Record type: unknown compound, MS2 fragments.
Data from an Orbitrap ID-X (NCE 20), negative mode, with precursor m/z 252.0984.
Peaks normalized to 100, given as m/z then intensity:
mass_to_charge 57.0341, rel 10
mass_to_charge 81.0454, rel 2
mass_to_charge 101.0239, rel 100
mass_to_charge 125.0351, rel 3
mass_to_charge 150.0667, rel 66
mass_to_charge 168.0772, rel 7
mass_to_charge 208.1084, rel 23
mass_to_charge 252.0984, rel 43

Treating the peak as [M-H]- leaves a neutral of 252.0984 + 1.0073 = 253.1057 Da.
Within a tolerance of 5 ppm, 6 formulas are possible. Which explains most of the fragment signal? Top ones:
C6H16ClN7O2 +1.1 ppm, 6%
C9H17F2N3OS -1.4 ppm, 53%
C11H15N3O4 -2.3 ppm, 100%
The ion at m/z 208.1084 discriminates the candidates: C11H15N3O4 gives C10H14N3O2-, while C9H17F2N3OS offers no subformula.
Chosen: C11H15N3O4. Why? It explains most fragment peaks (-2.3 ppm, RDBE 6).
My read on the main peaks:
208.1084 C10H14N3O2-, loss of carbon dioxide (CO2)
168.0772 C7H10N3O2-, loss of C4H4O2
150.0667 C7H8N3O-, loss of C4H6O3
101.0239 C4H5O3-, loss of C7H9N3O
57.0341 C3H5O-, loss of C8H9N3O3
The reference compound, O=C(O)CC1COCCN1C(=O)c1[nH]ncc1C, has the formula C11H15N3O4.
